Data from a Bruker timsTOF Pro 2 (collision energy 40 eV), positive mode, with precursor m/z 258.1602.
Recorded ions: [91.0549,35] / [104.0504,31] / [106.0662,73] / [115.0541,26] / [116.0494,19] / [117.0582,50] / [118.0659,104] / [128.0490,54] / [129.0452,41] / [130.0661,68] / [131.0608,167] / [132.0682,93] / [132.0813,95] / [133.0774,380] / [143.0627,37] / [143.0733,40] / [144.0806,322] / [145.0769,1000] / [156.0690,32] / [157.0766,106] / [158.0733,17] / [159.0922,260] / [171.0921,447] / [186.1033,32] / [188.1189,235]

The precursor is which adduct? [M+H]+
What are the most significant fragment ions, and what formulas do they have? 188.1189 C11H14N3+, 171.0921 C11H11N2+, 159.0922 C10H11N2+, 157.0766 C10H9N2+, 145.0769 C9H9N2+, 144.0806 C10H10N+, 133.0774 C8H9N2+, 131.0608 C8H7N2+
Determine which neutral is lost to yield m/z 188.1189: C4H6O
Elemental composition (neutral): C15H19N3O
Sum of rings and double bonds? 8
Please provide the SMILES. CC(C)C(=O)N1CCN(c2ccccc2C#N)CC1
